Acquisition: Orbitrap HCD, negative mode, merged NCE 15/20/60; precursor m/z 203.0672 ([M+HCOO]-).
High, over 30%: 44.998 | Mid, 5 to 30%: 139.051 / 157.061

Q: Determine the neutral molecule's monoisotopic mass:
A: 158.0691
Q: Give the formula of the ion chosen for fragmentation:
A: C7H11N2O5-
Q: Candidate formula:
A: C6H10N2O3
Q: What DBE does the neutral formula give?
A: 3
Q: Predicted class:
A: Carboxylic acids and derivatives / Amino acids, peptides, and analogues
Q: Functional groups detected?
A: amide; lactam; alcohol
Q: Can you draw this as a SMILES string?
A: NC(=O)CN1CC(O)CC1=O
Q: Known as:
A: oxiracetam
